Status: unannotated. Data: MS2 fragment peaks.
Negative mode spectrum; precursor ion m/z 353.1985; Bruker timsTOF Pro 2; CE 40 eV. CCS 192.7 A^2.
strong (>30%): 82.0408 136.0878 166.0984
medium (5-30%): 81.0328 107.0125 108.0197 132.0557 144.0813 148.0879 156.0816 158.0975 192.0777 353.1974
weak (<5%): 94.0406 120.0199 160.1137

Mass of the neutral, [M-H]- basis: 353.1985 + 1.0073 = 354.2058 Da
Considering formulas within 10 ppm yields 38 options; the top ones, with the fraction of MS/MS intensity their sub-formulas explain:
C20H26N4O2 +0.6 ppm, 98%
C17H27FN4O3 -2.7 ppm, 98%
C17H30N4O2S -9.0 ppm, 98%
Candidate C20H26N4O2 preferred (+0.6 ppm, RDBE 10); candidates such as C17H27FN4O3 achieve the same coverage only with more heteroatom kinds.
Fragment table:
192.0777 C9H10N3O2-, loss of C11H15N
166.0984 C8H12N3O-, loss of C12H13NO
158.0975 C11H12N-, loss of C9H13N3O2
156.0816 C11H10N-, loss of C9H15N3O2
148.0879 C8H10N3-, loss of C12H15NO2
144.0813 C10H10N-, loss of C10H15N3O2
136.0878 C7H10N3-, loss of C13H15NO2
108.0197 C4H2N3O-, loss of C16H23NO
82.0408 C3H4N3-, loss of C17H21NO2
Rough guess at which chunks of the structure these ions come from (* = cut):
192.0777 *C(=O)Nc1ccnn1CC1CCOC1
166.0984 *Nc1ccnn1CC1CCOC1
158.0975 *N1CCc2c(C)cc(C)cc2C1
108.0197 *C(=O)Nc1ccnn1*
We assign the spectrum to 5,7-dimethyl-N-{1-[(oxolan-3-yl)methyl]-1H-pyrazol-5-yl}-1,2,3,4-tetrahydroisoquinoline-2-carboxamide, formula C20H26N4O2, SMILES O1CCC(Cn2nccc2NC(=O)N2CCc3c(C)cc(C)cc3C2)C1.
